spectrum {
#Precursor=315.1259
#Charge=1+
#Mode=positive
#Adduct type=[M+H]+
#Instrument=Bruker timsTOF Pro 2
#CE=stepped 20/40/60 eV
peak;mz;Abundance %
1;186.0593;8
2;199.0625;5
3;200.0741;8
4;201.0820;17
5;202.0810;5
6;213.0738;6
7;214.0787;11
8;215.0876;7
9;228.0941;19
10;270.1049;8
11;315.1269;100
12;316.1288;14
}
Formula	C16H15FN4O2
Smiles	Cc1cc(F)cc2c(N3CCOC(C(N)=O)C3)c(C#N)cnc12
